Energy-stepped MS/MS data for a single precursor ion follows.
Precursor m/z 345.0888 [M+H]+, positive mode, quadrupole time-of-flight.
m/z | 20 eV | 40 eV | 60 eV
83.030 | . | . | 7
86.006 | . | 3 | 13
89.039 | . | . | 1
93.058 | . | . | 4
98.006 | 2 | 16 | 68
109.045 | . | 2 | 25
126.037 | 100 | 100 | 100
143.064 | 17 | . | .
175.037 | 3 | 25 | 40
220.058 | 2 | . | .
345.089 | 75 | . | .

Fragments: 175.037 C8H6F3O+, 143.064 C6H11N2S+, 126.037 C6H8NS+, 98.006 C4H4NS+, 86.006 C3H4NS+
Formula: C15H15F3N2O2S
Smiles: CCC(NC(=O)Cc1cccc(OC(F)(F)F)c1)c1nccs1
